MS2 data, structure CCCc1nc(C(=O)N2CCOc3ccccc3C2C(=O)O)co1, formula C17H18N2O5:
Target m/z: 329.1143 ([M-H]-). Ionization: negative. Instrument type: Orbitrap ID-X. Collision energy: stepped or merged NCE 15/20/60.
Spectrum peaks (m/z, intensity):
41.0028 ... 2% "C2HO-"
41.9981 ... 4% "CNO-"
108.0324 ... 4% "C5H4N2O-"
109.0402 ... 3% "C5H5N2O-"
110.0606 ... 30% "C6H8NO-"
137.0714 ... 22% "C7H9N2O-"
144.0449 ... 5% "C9H6NO-"
146.0605 ... 2% "C9H8NO-"
150.0429 ... 6% "C7H6N2O2-"
179.0818 ... 100% "C9H11N2O2-"
216.1024 ... 7%
283.0486 ... 6% "C15H9NO5-"
285.1238 ... 36% "C16H17N2O3-"
